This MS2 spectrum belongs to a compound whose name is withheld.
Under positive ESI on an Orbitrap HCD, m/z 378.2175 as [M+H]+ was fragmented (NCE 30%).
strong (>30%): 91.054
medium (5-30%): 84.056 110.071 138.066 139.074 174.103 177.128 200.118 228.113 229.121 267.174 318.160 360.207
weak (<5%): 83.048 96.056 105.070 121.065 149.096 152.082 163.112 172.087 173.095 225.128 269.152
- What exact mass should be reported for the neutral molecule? 377.2103
- Peak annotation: 228.113 C13H14N3O+; 177.128 C12H17O+; 174.103 C10H12N3+; 91.054 C7H7+; 84.056 C3H6N3+
- The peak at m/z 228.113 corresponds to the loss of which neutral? C10H14O
- Diagnostic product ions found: 91.054 = benzyl/tropylium
- what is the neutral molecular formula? C23H27N3O2
- Hydrogen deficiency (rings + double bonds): 12
- Annotation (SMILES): Cc1ccc(C(C)C)c(OC(C)C(=O)Nc2ccnn2Cc2ccccc2)c1
